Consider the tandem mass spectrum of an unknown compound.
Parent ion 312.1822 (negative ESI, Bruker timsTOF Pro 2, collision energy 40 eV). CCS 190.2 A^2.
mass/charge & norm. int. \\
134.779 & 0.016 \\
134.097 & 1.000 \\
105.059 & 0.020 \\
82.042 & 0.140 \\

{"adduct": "[M-H]-", "precursor_ion": "C17H22N5O-", "fragments": "134.097 C9H12N-; 82.042 C3H4N3-", "formula": "C17H23N5O", "smiles": "CCCc1ccc(NC(=O)NC2CCCn3nc(C)nc32)cc1"}
